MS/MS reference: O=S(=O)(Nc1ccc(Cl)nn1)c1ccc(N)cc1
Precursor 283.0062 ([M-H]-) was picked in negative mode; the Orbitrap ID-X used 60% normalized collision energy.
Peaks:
S > 30 %: 50.003, 63.962 [O2S-], 92.025 [C4H2N3-], 128.002 [C4H3ClN3-], 156.012 [C6H6NO2S-]
M 5–30 %: 41.014, 63.011 [C4HN-], 65.014, 77.014 [C4HN2-], 92.050 [C6H6N-], 107.037, 196.018
